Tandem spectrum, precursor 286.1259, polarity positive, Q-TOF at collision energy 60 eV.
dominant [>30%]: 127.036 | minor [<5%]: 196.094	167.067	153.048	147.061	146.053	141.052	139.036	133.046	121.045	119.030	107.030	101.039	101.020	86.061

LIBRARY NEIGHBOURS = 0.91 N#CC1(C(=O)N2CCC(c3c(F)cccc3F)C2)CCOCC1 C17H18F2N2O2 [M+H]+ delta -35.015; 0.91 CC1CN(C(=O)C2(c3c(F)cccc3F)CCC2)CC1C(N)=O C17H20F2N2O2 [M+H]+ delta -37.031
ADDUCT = [M+H]+
FORMULA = C14H17F2NO3
SMILES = CC(O)(CN1CCC(c2c(F)cccc2F)C1)C(=O)O
